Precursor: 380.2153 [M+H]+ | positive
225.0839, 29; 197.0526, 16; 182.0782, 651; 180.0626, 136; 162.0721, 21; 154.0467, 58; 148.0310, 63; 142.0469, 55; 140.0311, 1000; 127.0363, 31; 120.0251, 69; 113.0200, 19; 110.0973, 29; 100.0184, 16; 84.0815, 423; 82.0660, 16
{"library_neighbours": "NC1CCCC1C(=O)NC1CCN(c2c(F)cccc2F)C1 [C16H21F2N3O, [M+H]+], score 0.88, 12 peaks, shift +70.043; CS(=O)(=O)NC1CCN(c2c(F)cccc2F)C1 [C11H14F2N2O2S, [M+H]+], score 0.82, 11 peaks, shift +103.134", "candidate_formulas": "C20H27F2N3O2 (+2.3 ppm), C17H34ClN3O2S (+5.3 ppm), C12H29N9O3S (-8.9 ppm), C12H28F3N5O5 (+9.9 ppm); 45 CHNOPSFCl formulas within 10 ppm", "formula": "C20H27F2N3O2", "diagnostic_ions": "84.0815 = tetrahydropyridinium (piperidine type)", "rdbe": "8", "smiles": "O=C(NC1CCN(c2c(F)cccc2F)C1)N1CCCC(OC2CCC2)C1", "instrument": "Bruker timsTOF Pro 2", "collision_energy": "60 eV", "ccs": "188.0"}
